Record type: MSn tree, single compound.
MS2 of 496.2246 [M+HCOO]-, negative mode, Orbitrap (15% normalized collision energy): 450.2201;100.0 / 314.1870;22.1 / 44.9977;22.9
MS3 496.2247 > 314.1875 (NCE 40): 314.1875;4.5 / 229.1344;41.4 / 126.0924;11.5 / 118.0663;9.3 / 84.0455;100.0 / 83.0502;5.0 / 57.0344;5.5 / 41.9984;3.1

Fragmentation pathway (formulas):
C27H31FN3O5- -(C9H7FO3)-> C18H24N3O2-
Question: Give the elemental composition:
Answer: C26H30FN3O3
Question: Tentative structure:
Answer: O=C(NC(CN1CCCC1=O)c1ccccc1)C1CCCN(C(=O)Cc2ccc(F)cc2)C1
